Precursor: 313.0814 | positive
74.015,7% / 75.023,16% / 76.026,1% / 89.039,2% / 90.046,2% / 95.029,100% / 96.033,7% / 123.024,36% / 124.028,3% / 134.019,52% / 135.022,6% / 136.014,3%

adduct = [M+H]+
neutral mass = 312.0733
candidate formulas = C17H13FN2OS (+2.8 ppm), C8H17Cl2F3N4O (+3.1 ppm), C10H17ClF4O4 (-3.3 ppm); 71 CHNOPSFCl formulas within 10 ppm
formula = C17H13FN2OS
smiles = O=C(NCc1nc(-c2ccccc2)cs1)c1ccc(F)cc1
instrument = Bruker timsTOF Pro 2
collision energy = 60 eV
ccs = 172.1
